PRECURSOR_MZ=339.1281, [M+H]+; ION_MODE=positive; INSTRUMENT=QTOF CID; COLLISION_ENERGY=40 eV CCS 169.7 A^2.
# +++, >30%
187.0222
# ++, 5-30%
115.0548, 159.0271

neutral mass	338.1201
formula	C18H18N4OS
rdbe	12
smiles	O=C(c1sccc1-c1ccccc1)N1CCC(n2cncn2)CC1
name	1-(3-phenylthiophene-2-carbonyl)-4-(1H-1,2,4-triazol-1-yl)piperidine
